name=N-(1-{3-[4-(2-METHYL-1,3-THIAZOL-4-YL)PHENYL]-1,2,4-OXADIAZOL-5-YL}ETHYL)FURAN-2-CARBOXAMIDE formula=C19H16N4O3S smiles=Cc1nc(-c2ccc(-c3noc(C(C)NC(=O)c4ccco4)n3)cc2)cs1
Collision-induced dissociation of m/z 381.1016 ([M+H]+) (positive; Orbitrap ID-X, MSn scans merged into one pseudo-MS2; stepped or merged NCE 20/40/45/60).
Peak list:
Large (above 30% of base peak) at m/z 201.048; 116.049; 95.013 [C5H3O2+]; 160.022 [C9H6NS+]; 381.102 [C19H17N4O3S+].
Medium (5-30%) at m/z 216.059 [C11H10N3S+]; 89.039; 138.055 [C7H8NO2+].
